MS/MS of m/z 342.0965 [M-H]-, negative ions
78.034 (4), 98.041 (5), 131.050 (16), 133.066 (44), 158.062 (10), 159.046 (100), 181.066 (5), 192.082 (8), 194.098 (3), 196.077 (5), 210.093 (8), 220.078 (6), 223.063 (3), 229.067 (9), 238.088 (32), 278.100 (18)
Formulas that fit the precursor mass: C11H22FN3O4S2 (+0.6 ppm), C16H16F3NO4 (+1.8 ppm), C14H13N7O4 (+2.5 ppm), C16H17ClF3N3 (-7.4 ppm); 71 CHNOPSFCl formulas within 10 ppm. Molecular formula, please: C16H16F3NO4. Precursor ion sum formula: C16H15F3NO4-. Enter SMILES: O=C(C1CCOc2ccccc21)N1CCC(C(=O)O)(C(F)(F)F)C1. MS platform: Bruker timsTOF Pro 2. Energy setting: 40 eV. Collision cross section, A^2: 174.3.
